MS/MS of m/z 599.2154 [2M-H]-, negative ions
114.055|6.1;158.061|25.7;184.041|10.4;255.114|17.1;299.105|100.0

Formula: C16H16N2O4
Groups: carboxylic acid; amide; benzene ring; pyridine; pyrrolidine
Smiles: O=C(O)C1CCN(C(=O)Cn2ccc(=O)c3ccccc32)C1
Instrument: Bruker timsTOF Pro 2
Collision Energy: stepped 20/40/60 eV
Ccs: 236.6
